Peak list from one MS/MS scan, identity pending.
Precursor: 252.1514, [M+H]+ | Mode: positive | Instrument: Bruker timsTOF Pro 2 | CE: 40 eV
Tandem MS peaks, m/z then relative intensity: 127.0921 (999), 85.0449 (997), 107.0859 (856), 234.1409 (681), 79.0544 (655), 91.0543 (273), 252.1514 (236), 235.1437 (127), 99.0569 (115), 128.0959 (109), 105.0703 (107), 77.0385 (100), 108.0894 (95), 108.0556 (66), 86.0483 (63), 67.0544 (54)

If [M+H]+ is correct, the neutral compound is 252.1514 - 1.0073 = 251.1441 Da.
8 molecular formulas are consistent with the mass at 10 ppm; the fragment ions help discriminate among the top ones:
C10H19F2N3O2 -1.6 ppm, 57%
C13H18FN3O +2.9 ppm, 96%
C11H23FNO2P -3.7 ppm, 52%
C6H15F2N9 +9.1 ppm, 57%
Fragment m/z 127.0921 (C8H12F+) is derivable from C13H18FN3O only; C6H15F2N9 lacks the atoms for it.
With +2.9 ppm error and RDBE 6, C13H18FN3O fits the fragments better than the alternatives.
Main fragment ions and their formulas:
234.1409 C13H17FN3+, loss of water (H2O)
127.0921 C8H12F+, loss of C5H7N3O
107.0859 C8H11+, loss of C5H8FN3O
85.0449 C5H6F+, loss of C8H13N3O
79.0544 C6H7+, loss of C7H12FN3O
Taken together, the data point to 4-fluoro-N-(3-methyl-1H-pyrazol-5-yl)bicyclo[2.2.2]octane-1-carboxamide (C13H18FN3O; Cc1cc(NC(=O)C23CCC(F)(CC2)CC3)[nH]n1).
